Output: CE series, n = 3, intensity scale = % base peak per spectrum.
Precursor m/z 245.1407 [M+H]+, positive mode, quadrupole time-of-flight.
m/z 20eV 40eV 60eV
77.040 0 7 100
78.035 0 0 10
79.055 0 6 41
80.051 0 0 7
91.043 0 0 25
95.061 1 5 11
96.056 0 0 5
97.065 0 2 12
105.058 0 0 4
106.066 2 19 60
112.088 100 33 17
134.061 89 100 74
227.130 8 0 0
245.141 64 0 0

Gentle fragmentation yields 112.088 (C5H10N3+) as the main ion, while stronger fragmentation makes 77.040 (C6H5+) the main ion.
{"fragments": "134.061 C8H8NO+; 112.088 C5H10N3+; 106.066 C7H8N+; 95.061 C5H7N2+; 91.043 C6H5N+; 77.040 C6H5+", "formula": "C13H16N4O", "smiles": "C(=O)(Cc1cncc(C)c1)Nc1[nH]nc(C)c1C"}
